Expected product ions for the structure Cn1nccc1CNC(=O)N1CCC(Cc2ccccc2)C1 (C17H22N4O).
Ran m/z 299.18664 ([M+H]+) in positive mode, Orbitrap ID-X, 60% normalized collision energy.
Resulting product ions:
Mass|rel. int.
56.01286|25
68.04919|3
83.06003|14
91.05388|29
95.06004|100
105.06950|3
117.06957|19
128.06171|3
130.07730|3
138.06586|42
143.08519|5
145.10091|14
